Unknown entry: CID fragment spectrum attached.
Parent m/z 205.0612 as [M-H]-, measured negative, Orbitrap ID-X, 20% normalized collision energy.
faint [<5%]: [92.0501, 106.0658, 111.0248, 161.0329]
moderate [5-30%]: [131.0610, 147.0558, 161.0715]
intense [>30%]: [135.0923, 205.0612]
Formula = C10H10N2O3
Smiles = Cn1c(=O)n(CC(=O)O)c2ccccc21
